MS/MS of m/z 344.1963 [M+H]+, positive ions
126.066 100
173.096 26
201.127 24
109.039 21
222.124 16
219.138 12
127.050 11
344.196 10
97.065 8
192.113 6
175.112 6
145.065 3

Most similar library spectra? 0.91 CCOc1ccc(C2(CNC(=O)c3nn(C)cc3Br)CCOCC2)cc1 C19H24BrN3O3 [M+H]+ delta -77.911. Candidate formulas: C15H29F3NO2P (+0.7 ppm), C19H25N3O3 (-1.7 ppm), C11H27ClFN7O2 (-2.5 ppm), C19H28ClF2N (+3.5 ppm), C13H30ClN3O5 (+4.7 ppm); 20 CHNOPSFCl formulas within 5 ppm. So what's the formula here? C19H25N3O3. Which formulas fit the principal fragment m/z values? 222.124 C11H16N3O2+, 201.127 C14H17O+, 173.096 C12H13O+, 126.066 C5H8N3O+, 109.039 C5H5N2O+. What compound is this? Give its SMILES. CCOc1ccc(C2(CNC(=O)c3ccn(C)n3)CCOCC2)cc1. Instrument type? Orbitrap ID-X. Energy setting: NCE 20%.
